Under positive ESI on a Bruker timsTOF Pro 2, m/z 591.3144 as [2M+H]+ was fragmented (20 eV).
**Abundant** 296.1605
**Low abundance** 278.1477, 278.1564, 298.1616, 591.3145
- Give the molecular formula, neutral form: C14H21N3O4
- Formula, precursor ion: C28H43N6O8+
- Main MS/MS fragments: 296.1605 C14H22N3O4+
